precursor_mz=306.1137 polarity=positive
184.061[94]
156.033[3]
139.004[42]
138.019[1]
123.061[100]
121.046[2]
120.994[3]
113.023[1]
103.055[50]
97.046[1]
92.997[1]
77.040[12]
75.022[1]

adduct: [M+H]+
candidate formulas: C16H16FNO4 (+0.3 ppm), C17H12FN5 (-4.1 ppm), C17H17F2NS (+4.7 ppm), C7H15F4N7S (+6.1 ppm), C14H24ClNS2 (+8.4 ppm); 43 CHNOPSFCl formulas within 10 ppm
formula: C16H16FNO4
precursor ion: C16H17FNO4+
fragments: 184.061 C8H10NO4+; 139.004 C6H3O4+; 123.061 C8H8F+
groups: carboxylic acid; amide; benzene ring; furan; aryl fluoride
smiles: c1oc(C(=O)N(CC)C(C)c2ccc(F)cc2)cc1C(=O)O
instrument: Bruker timsTOF Pro 2
collision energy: stepped 20/40/60 eV
ccs: 245.7
